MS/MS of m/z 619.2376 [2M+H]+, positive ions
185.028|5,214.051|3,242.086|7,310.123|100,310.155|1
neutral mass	309.1147
formula	C14H19N3O3S
smiles	COc1ccc(C)cc1S(=O)(=O)NCCCn1ccnc1
instrument	Bruker timsTOF Pro 2
collision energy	40 eV
ccs	238.9
